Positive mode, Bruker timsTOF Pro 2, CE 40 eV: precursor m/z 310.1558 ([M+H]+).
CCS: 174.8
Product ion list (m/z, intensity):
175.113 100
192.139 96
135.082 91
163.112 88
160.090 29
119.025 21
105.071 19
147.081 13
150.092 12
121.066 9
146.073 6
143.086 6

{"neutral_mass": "309.1477", "candidate_formulas": "C9H21FN7O2P (+2.2 ppm), C18H19N3O2 (+2.6 ppm), C10H20F5N3O2 (+3.1 ppm), C13H20ClN7 (+5.3 ppm), C15H23N3O2S (-8.3 ppm); 26 CHNOPSFCl formulas within 10 ppm", "formula": "C18H19N3O2", "fragments": "192.139 C12H18NO+; 175.113 C12H15O+; 163.112 C11H15O+; 160.090 C9H10N3+; 135.082 C9H11O+", "smiles": "COc1ccc2c(c1)C(C)CN(C(=O)c1cc(C#N)c[nH]1)CC2"}
